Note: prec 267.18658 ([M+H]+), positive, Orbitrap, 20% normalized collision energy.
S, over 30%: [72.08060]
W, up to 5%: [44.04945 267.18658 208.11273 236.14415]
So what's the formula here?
C18H22N2
Can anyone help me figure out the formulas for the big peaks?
72.08060 C4H10N+; 44.04945 C2H6N+
Chemical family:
Organoheterocyclic compounds > Benzazepines > Dibenzazepines
What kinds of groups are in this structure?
secondary amine; aniline nitrogen; benzene ring
Structure, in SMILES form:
CNCCCN1c2ccccc2CCc2ccccc21
Compound:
desipramine
